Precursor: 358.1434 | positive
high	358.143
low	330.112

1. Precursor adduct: [M+H]+
2. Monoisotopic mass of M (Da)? 357.1365
3. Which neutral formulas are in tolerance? C23H19NO3 (-1.0 ppm), C14H28ClNO5S (-4.3 ppm), C16H24FN3OS2 (+4.6 ppm); 36 CHNOPSFCl formulas within 5 ppm
4. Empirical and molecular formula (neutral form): C23H19NO3
5. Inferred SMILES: c12c(CC(=O)OCC)cc(-c3ccccc3O)nc1ccc1ccccc12
6. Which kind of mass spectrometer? Orbitrap ID-X
7. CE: NCE 20
